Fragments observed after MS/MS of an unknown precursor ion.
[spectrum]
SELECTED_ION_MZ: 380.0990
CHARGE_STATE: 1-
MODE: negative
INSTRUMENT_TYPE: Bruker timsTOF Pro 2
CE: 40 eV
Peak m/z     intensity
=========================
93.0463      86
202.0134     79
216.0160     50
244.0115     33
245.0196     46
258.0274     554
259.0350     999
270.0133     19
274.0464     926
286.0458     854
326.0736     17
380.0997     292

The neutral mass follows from [M-H]- as 380.0990 + 1.0073 = 381.1063 Da.
Elemental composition C19H16FN5OS (+0.8 ppm, RDBE 14), picked from 132 formulas within 10 ppm.
Observed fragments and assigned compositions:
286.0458 C14H9FN3OS-, loss of C5H6N2
274.0464 C13H9FN3OS-, loss of C6H6N2
259.0350 C13H8FN2OS-, loss of C6H7N3
216.0160 C11H5FN2S-, loss of C8H10N3O
93.0463 C5H5N2-, loss of C14H10FN3OS
ID: O=c1[nH]c(CN2CCc3cn[nH]c3C2)nc2cc(-c3ccc(F)cc3)sc12  FORMULA: C19H16FN5OS
